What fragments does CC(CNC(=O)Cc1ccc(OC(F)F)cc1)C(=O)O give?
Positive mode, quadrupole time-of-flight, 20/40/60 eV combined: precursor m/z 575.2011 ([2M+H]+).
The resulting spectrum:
+++ (>30%): 288.105
++ (5-30%): 80.048 / 86.062 / 157.046
+ (<5%): 105.055
Collision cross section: 220.5
